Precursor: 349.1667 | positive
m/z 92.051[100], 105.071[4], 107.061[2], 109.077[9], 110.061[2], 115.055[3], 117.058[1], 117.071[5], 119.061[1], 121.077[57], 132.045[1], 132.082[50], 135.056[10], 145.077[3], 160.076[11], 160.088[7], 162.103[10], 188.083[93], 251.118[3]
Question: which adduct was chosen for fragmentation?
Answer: [M+H]+
Question: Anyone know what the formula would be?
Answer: C20H20N4O2
Question: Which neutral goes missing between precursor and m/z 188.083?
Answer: C10H11NO
Question: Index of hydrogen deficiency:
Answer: 13
Question: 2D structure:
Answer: N#CCCN(Cc1ccccn1)C(=O)C(=O)Nc1ccc2c(c1)CCC2
Question: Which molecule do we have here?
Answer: N'-(2-cyanoethyl)-N-(2,3-dihydro-1H-inden-5-yl)-N'-[(pyridin-2-yl)methyl]ethanediamide
Question: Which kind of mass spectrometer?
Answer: Bruker timsTOF Pro 2
Question: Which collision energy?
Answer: 40 eV
Question: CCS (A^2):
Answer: 189.1
